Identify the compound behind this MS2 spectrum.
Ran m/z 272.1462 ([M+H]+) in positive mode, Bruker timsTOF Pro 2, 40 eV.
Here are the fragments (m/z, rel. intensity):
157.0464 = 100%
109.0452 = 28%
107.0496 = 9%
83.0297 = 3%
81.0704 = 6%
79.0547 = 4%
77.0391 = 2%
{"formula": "C14H19F2NO2", "smiles": "OCC1CCC(NCc2cccc(OC(F)F)c2)C1", "name": "[(1R,3S)-3-({[3-(difluoromethoxy)phenyl]methyl}amino)cyclopentyl]methanol"}
